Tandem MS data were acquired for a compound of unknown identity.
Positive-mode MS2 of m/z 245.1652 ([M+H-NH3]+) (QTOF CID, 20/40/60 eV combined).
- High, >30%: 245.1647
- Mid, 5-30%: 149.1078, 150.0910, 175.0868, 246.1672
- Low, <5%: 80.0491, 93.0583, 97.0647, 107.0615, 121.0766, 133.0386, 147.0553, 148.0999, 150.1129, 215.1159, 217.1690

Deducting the [M+H-NH3]+ adduct from the precursor gives 245.1652 + 16.0193 = 261.1845 Da.
10 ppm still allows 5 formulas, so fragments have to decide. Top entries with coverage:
C15H23N3O +1.4 ppm, 79%
C13H28NO2P -5.0 ppm, 52%
C14H28ClNO -5.6 ppm, 52%
C8H20FN9 +7.3 ppm, 75%
Evidence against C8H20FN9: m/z 217.1690 is matched only by C14H21N2+ from C15H23N3O.
Most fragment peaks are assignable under C15H23N3O, so it is kept (+1.4 ppm, RDBE 6).
Observed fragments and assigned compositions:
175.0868 C10H11N2O+, loss of C5H10
149.1078 C9H13N2+, loss of C6H8O
148.0999 C9H12N2+, loss of C6H9O
107.0615 C6H7N2+, loss of C9H14O
93.0583 C6H7N+, loss of C9H14NO
Our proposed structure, C(=O)(Nc1cnc2c(c1)CCCC2)C(C)(N)CCC, matches the formula C15H23N3O.
